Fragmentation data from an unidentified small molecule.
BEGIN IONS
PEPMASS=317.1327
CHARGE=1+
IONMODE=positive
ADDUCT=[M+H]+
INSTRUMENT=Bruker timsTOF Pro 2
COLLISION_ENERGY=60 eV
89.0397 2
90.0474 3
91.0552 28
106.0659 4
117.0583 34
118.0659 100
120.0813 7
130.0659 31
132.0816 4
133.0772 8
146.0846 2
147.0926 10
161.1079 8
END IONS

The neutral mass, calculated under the [M+H]+ assumption, is 317.1327 - 1.0073 = 316.1254 Da.
Filtering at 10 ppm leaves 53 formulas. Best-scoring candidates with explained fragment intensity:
C10H20N8S2 +0.6 ppm, 100%
C12H15F3N6O -1.6 ppm, 100%
C15H14F2N6 +2.0 ppm, 100%
C17H20N2O2S +2.8 ppm, 100%
C14H19ClF2N4 -3.8 ppm, 100%
Explained-intensity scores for C17H20N2O2S and C10H20N8S2 are indistinguishable; the molecular formula is C17H20N2O2S (+2.8 ppm, RDBE 9).
Annotated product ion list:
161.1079 C10H13N2+, loss of C7H8O2S
147.0926 C9H11N2+, loss of C8H10O2S
133.0772 C8H9N2+, loss of C9H12O2S
130.0659 C9H8N+, loss of C8H13NO2S
120.0813 C8H10N+, loss of C9H11NO2S
118.0659 C8H8N+, loss of C9H13NO2S
117.0583 C8H7N+, loss of C9H14NO2S
106.0659 C7H8N+, loss of C10H13NO2S
91.0552 C7H7+, loss of C10H14N2O2S; benzyl/tropylium
Answer: C17H20N2O2S, Cc1cccc(S(=O)(=O)N2CCN(C)Cc3ccccc32)c1
